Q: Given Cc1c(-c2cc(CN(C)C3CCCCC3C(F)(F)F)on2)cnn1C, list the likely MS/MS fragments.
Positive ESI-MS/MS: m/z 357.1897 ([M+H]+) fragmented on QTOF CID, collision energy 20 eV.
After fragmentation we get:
176.0826:27;
194.1160:100;
206.1171:33;
207.1244:20;
220.0952:2;
357.1903:61
